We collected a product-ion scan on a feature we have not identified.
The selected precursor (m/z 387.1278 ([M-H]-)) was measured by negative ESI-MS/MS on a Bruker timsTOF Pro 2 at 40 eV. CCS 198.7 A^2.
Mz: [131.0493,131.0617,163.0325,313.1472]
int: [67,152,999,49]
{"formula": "C22H20N4OS", "name": "2-[(1-methyl-1H-1,3-benzodiazol-2-yl)sulfanyl]-N-{[4-(pyridin-4-yl)phenyl]methyl}acetamide", "smiles": "Cn1c(SCC(=O)NCc2ccc(-c3ccncc3)cc2)nc2ccccc21"}
